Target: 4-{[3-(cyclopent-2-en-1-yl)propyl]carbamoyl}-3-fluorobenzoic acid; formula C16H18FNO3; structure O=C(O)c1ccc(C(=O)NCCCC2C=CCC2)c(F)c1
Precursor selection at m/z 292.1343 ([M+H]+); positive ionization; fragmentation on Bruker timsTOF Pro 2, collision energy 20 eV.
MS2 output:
67.0548 = 6.8 C5H7+, 109.1019 = 27.1 C8H13+, 167.0144 = 100.0 C8H4FO3+, 184.0412 = 41.7 C8H7FNO3+
196.0410 = 10.3 C9H7FNO3+, 292.1353 = 7.3 C16H19FNO3+
